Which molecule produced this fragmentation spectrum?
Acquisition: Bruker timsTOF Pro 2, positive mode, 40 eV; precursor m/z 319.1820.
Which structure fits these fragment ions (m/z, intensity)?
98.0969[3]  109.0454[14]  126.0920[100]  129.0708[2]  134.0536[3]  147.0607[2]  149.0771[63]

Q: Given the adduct [M+H]+, what is the neutral mass? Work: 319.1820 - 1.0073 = 318.1747 Da.
Of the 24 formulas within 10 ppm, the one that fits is C18H23FN2O2 (+1.2 ppm, RDBE 8).
Diagnostic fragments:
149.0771 C10H10F+, loss of C8H14N2O2
126.0920 C7H12NO+, loss of C11H12FNO
109.0454 C7H6F+, loss of C11H18N2O2; fluorobenzyl
Product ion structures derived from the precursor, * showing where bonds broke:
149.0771 *C1CCCc2ccc(F)cc21
126.0920 *C(CC)N1CCCC1=O
109.0454 *Cc1ccc(F)cc1*
On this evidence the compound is N-(7-fluoro-1,2,3,4-tetrahydronaphthalen-1-yl)-2-(2-oxopyrrolidin-1-yl)butanamide (C18H23FN2O2), SMILES CCC(C(=O)NC1CCCc2ccc(F)cc21)N1CCCC1=O.
